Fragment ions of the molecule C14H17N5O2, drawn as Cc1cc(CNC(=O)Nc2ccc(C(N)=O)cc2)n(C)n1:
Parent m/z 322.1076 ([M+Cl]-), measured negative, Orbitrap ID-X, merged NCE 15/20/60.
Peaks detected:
m/z 92.050 intensidad 336
m/z 117.045 intensidad 50
m/z 135.056 intensidad 803
m/z 286.131 intensidad 1000
m/z 322.108 intensidad 133
